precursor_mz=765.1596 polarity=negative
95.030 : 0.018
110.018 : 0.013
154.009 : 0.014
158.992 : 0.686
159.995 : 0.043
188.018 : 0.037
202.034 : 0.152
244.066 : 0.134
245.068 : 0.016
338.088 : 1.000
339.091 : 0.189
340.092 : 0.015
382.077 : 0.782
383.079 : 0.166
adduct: [2M-H]-
formula: C17H18FNO6S
fragments: 382.077 C17H17FNO6S-, 202.034 C8H9FNO2S-, 158.992 C6H4FO2S-
smiles: O=C(O)c1cc(S(=O)(=O)N(C)Cc2cccc(OC)c2OC)ccc1F
name: 5-{[(2,3-dimethoxyphenyl)methyl](methyl)sulfamoyl}-2-fluorobenzoic acid
instrument: Bruker timsTOF Pro 2
collision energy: 20/40/60 eV combined
ccs: 256.0
